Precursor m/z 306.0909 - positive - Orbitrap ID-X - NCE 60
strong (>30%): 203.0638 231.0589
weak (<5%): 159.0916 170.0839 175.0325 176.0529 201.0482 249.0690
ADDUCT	[M+H]+
FORMULA	C14H15N3O3S
SMILES	Nc1c(C(=O)NCC(=O)O)sc2nc3c(cc12)CCCC3
